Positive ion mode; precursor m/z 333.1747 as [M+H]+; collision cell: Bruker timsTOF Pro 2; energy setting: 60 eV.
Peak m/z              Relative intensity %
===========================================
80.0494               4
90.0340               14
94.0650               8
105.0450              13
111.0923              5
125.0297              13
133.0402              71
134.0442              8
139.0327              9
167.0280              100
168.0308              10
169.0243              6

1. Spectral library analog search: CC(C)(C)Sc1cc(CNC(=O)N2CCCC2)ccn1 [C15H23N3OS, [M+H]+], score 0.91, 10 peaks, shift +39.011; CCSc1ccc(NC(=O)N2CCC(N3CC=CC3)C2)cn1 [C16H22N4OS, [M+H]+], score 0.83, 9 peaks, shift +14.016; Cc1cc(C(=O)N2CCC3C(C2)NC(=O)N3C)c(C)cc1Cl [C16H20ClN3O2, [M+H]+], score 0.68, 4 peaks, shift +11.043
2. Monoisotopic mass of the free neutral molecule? 332.1671
3. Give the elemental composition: C17H24N4OS
4. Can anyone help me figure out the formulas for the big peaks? 167.0280 C7H7N2OS+; 139.0327 C6H7N2S+; 133.0402 C7H5N2O+; 125.0297 C6H7NS+; 111.0923 C6H11N2+; 105.0450 C6H5N2+; 94.0650 C6H8N+; 90.0340 C6H4N+
5. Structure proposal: CC(C)(C)Sc1cc(CNC(=O)N2CCC(C#N)CC2)ccn1
6. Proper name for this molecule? N-{[2-(tert-butylsulfanyl)pyridin-4-yl]methyl}-4-cyanopiperidine-1-carboxamide
